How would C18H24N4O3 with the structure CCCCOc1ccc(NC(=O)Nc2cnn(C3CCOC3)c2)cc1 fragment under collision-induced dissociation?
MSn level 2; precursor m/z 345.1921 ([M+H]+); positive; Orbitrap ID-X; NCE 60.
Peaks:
++ (5–30 %): 166.1220 / 180.0761
+++ (> 30 %): 71.0488 / 110.0345 / 110.0597 / 84.0552 / 41.0384 / 43.0541 / 57.0445
